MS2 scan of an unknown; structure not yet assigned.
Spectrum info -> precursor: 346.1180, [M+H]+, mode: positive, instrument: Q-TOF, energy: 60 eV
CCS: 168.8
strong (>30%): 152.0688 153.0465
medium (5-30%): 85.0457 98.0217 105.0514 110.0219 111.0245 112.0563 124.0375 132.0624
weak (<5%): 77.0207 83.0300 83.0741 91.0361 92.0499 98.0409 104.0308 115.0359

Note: [M+H]+ assumed; M = 346.1180 - 1.0073 = 345.1107 Da.
Elemental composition C15H15F4N3O2 (+2.0 ppm, RDBE 8), picked from 79 formulas within 10 ppm.
So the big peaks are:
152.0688 C6H9F3N+, loss of C9H7FN2O2
132.0624 C6H8F2N+, loss of C9H8F2N2O2
124.0375 C4H5F3N+, loss of C11H11FN2O2
105.0514 C5H7F2+, loss of C10H9F2N3O2
98.0217 C2H3F3N+, loss of C13H13FN2O2
Proposed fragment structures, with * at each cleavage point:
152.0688 *C1CCC(C(F)(F)F)N(*)C1
Everything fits 1-{5-[(5-fluoro-1,3-benzoxazol-2-yl)amino]-2-(trifluoromethyl)piperidin-1-yl}ethan-1-one, C15H15F4N3O2, SMILES C(C)(=O)N1CC(Nc2nc3cc(F)ccc3o2)CCC1C(F)(F)F.
